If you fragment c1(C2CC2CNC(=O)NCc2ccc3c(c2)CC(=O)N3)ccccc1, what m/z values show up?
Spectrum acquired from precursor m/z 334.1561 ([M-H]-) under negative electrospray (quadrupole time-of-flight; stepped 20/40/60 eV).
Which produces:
334.1564:1.00
291.1518:0.03
189.1036:0.31
161.0718:0.16
144.0455:0.89
116.0504:0.02
Collision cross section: 181.5
